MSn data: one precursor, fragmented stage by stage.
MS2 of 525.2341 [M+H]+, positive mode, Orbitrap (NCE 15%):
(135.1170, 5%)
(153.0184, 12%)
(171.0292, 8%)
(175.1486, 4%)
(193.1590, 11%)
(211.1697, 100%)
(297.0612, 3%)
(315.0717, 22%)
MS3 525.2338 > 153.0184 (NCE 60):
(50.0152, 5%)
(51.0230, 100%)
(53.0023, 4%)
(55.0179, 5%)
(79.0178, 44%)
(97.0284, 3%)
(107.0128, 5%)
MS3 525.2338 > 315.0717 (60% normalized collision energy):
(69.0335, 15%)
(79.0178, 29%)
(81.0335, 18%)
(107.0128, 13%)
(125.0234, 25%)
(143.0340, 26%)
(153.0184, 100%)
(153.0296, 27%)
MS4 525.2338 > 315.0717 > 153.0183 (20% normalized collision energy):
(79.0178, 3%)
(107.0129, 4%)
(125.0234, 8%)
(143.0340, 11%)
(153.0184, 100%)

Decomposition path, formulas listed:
C26H37O11+ -(C19H32O7)-> C7H5O4+
C26H37O11+ -(C13H22O2)-> C13H15O9+ -(C6H10O5)-> C7H5O4+
{"formula": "C26H36O11", "smiles": "CC1=CC(=O)CC(C)(C)C1CCC(C)OC1OC(COC(=O)c2cc(O)c(O)c(O)c2)C(O)C(O)C1O"}
